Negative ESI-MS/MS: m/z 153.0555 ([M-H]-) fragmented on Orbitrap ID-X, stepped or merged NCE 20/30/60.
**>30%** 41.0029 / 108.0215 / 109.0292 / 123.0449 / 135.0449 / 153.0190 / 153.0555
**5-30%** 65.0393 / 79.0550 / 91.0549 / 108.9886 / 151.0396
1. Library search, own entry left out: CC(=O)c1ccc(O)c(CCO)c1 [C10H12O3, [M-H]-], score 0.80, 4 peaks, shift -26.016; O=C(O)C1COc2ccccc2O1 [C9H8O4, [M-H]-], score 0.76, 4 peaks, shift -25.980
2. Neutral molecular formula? C8H10O3
3. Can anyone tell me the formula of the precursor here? C8H9O3-
4. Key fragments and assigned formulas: 135.0449 C8H7O2-; 123.0449 C7H7O2-; 109.0292 C6H5O2-; 108.0215 C6H4O2-; 41.0029 C2HO-
